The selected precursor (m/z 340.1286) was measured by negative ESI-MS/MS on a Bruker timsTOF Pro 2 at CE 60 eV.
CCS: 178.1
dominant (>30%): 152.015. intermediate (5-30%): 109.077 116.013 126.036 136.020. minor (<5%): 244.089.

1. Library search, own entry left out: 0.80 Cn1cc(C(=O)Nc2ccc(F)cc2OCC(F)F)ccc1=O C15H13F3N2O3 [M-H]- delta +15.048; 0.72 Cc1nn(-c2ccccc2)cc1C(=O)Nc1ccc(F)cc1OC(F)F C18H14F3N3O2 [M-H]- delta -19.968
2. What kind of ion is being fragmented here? [M-H]-
3. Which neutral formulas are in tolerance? C11H21F6N3S (-0.5 ppm), C16H18F3N3O2 (+2.2 ppm), C15H24N3O2PS (+9.4 ppm); 56 CHNOPSFCl formulas within 10 ppm
4. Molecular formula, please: C16H18F3N3O2
5. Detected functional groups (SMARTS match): amide, benzene ring, pyrazole, aryl fluoride
6. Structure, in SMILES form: CCn1nc(C(C)C)cc1C(=O)Nc1ccc(F)cc1OC(F)F
